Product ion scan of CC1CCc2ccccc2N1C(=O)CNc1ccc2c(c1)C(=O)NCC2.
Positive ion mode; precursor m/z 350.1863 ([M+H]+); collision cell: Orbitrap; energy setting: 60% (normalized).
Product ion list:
S 30-100%:
175.0868; 106.0651
M 5-30%:
132.0808; 148.1122; 157.0761; 146.0601; 104.0495; 147.0917; 117.0574; 130.0652
W 0-5%:
105.0699; 120.0809
